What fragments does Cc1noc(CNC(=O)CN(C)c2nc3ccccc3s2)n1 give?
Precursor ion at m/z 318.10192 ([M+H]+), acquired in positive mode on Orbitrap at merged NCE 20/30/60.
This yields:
Peak	m/e	relative abundance
1	177.04803	100
2	205.04295	95
3	136.02145	44
4	318.10173	22
5	150.03708	6
6	109.01046	3
